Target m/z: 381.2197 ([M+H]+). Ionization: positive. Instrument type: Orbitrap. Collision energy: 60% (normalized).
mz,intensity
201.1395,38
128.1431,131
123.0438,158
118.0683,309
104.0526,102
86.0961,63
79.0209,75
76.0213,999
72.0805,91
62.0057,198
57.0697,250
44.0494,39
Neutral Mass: 380.2134
Precursor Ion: C20H33N2O3S+
Fragments: 128.1431 C8H18N+, 123.0438 C7H7O2+, 118.0683 C5H12NS+, 104.0526 C4H10NS+, 86.0961 C5H12N+, 72.0805 C4H10N+, 62.0057 CH4NS+, 57.0697 C4H9+
Diagnostic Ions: 57.0697 = butyl cation
Formula: C20H32N2O3S
Rdbe: 6
Class: Organoheterocyclic compounds > Coumarans
Groups: carbamate, benzene ring
Smiles: CCCCN(CCCC)SN(C)C(=O)Oc1cccc2c1OC(C)(C)C2
Name: Carbosulfan
